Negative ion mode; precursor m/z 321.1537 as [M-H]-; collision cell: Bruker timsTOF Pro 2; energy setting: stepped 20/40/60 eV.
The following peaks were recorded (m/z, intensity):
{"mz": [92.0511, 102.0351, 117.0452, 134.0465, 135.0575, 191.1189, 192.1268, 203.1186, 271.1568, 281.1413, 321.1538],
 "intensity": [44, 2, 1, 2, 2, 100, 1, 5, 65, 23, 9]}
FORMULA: C16H20F2N4O
SMILES: CC(C)(C)NC(=O)c1ccc(NCc2nccn2C(F)F)cc1
NAME: N-tert-butyl-4-({[1-(difluoromethyl)-1H-imidazol-2-yl]methyl}amino)benzamide
